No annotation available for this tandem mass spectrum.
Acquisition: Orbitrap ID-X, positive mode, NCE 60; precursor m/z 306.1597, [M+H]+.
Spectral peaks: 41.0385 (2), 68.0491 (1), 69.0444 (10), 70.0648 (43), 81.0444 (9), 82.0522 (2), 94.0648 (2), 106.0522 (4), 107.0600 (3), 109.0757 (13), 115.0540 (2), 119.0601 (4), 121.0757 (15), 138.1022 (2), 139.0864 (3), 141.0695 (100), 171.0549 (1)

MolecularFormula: C19H19N3O. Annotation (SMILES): c1cccc2c(CC(=O)N3CC(Cn4ccnc4)C3)cccc12. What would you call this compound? 1-{3-[(1H-imidazol-1-yl)methyl]azetidin-1-yl}-2-(naphthalen-1-yl)ethan-1-one.
